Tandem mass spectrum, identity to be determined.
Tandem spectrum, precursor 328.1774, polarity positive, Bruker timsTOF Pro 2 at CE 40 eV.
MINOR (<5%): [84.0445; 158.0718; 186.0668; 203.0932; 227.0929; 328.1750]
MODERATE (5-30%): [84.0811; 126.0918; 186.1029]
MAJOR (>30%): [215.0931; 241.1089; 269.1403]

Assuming [M+H]+, subtracting the adduct gives 328.1774 - 1.0073 = 327.1701 Da for the neutral.
Elemental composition C17H21N5O2 (+1.8 ppm, RDBE 10), picked from 30 formulas within 10 ppm.
Interpretation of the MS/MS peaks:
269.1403 C15H17N4O+, loss of C2H5NO
241.1089 C13H13N4O+, loss of C4H9NO
215.0931 C11H11N4O+, loss of C6H11NO
186.1029 C11H12N3+, loss of C6H10N2O2
186.0668 C10H8N3O+, loss of C7H14N2O
126.0918 C7H12NO+, loss of C10H10N4O
84.0811 C5H10N+, loss of C12H12N4O2; tetrahydropyridinium (piperidine type)
Answer: C17H21N5O2, CC(=O)NC1CCCN(c2ccc(-c3nc(C)cc(=O)[nH]3)cn2)C1
